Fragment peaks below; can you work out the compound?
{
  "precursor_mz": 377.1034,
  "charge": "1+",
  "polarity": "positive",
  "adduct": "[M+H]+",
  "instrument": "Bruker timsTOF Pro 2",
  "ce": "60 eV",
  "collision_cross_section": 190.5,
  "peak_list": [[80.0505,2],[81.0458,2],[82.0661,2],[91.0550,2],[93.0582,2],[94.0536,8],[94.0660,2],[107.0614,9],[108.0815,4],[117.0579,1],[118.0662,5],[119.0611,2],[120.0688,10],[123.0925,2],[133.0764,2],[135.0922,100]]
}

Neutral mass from [M+H]+: 377.1034 - 1.0073 = 376.0961 Da.
Mass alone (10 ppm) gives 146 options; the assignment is C15H16N6O4S, error +2.0 ppm, RDBE 11.
So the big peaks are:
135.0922 C8H11N2+, loss of C7H6N4O4S
120.0688 C7H8N2+, loss of C8H9N4O4S
118.0662 C8H8N+, loss of C7H9N5O4S
107.0614 C6H7N2+, loss of C9H10N4O4S
94.0536 C5H6N2+, loss of C10H11N4O4S
Product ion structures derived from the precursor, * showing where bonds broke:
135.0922 *Cc1cn2c(n1)CCCC2
120.0688 *c1cn2c(n1)CCCC2
Taken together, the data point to N-({5H,6H,7H,8H-imidazo[1,2-a]pyridin-2-yl}methyl)-2,4-dioxo-1H,2H,3H,4H-pyrido[2,3-d]pyrimidine-6-sulfonamide (C15H16N6O4S; c1c(S(=O)(=O)NCc2cn3c(n2)CCCC3)cnc2[nH]c(=O)[nH]c(=O)c12).
